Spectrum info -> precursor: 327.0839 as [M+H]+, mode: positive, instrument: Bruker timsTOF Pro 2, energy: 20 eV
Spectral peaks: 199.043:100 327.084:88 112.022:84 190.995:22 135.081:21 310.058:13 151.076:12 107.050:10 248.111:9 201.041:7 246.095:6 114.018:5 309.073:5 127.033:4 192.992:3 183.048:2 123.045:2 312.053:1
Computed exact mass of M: 326.0759. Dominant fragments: 199.043 C9H11O3S+, 135.081 C9H11O+, 112.022 C5H6NS+. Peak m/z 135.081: C9H11O+. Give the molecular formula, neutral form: C14H18N2O3S2. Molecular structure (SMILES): S(=O)(=O)(NCc1nc(C)cs1)c1ccc(OCC)cc1C.
